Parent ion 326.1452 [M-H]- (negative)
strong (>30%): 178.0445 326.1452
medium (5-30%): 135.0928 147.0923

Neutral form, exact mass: 327.1518
Candidate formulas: C17H21N5S (+2.2 ppm), C19H22ClN3 (+6.9 ppm), C11H26ClN5O2S (+8.9 ppm), C14H17N9O (-9.6 ppm); 35 CHNOPSFCl formulas within 10 ppm
Molecular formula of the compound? C17H21N5S
Inferred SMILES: CCc1nc(N2CCCC2c2nc(C)c(C)[nH]2)c2ccsc2n1
Which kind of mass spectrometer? Bruker timsTOF Pro 2
CE: 20 eV
Collision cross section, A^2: 183.6
